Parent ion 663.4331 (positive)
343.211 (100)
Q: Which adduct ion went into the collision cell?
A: [2M+Na]+
Q: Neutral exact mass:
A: 320.2212
Q: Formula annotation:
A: C17H28N4O2
Q: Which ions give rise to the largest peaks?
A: 343.211 C17H28N4NaO2+
Q: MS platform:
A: Bruker timsTOF Pro 2
Q: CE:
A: 40 eV
Q: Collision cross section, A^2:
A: 269.4
